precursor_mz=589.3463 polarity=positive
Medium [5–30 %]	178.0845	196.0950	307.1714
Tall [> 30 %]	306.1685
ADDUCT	[2M+Na]+
NEUTRAL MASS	283.1784
FORMULA	C15H25NO4
FRAGMENTS	306.1685 C15H25NNaO4+; 196.0950 C8H15NNaO3+; 178.0845 C8H13NNaO2+
GROUPS	carboxylic acid, amide
SMILES	O=C(O)CCN(C(=O)C1CCCCC1)C1CCOCC1
INSTRUMENT	Bruker timsTOF Pro 2
COLLISION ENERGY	40 eV
CCS	243.3
